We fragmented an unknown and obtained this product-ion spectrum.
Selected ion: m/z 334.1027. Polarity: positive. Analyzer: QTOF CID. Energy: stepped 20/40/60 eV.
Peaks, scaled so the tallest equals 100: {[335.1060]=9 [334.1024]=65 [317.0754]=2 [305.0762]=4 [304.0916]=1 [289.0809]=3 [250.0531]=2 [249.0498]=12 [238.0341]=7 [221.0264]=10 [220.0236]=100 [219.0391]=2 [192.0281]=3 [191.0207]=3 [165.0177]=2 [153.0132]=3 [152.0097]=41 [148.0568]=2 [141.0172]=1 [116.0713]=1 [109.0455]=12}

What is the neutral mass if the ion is [M+H]+? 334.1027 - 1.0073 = 333.0954 Da.
There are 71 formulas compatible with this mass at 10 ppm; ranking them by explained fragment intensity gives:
C16H16FN3O2S +2.1 ppm, 95%
C8H18ClF2N7OS +1.2 ppm, 87%
C11H17ClFN7S +4.7 ppm, 86%
Scoring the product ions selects C16H16FN3O2S (mass error +2.1 ppm, RDBE 10).
The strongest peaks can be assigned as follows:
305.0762 C15H14FN2O2S+, loss of CH3N
249.0498 C12H10FN2OS+, loss of C4H7NO
220.0236 C11H7FNOS+, loss of C5H10N2O
192.0281 C10H7FNS+, loss of C6H10N2O2
109.0455 C7H6F+, loss of C9H11N3O2S; fluorobenzyl
Fragmentation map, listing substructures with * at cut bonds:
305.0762 *C(=O)C1(*)CN(C(=O)c2csc(Cc3cccc(F)c3)n2)C1
220.0236 *C(=O)c1csc(Cc2cccc(F)c2)n1
192.0281 *c1csc(Cc2cccc(F)c2)n1
109.0455 *Cc1cccc(F)c1
These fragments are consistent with 1-{2-[(3-fluorophenyl)methyl]-1,3-thiazole-4-carbonyl}-3-methylazetidine-3-carboxamide, C16H16FN3O2S (CC1(C(N)=O)CN(C(=O)c2csc(Cc3cccc(F)c3)n2)C1).
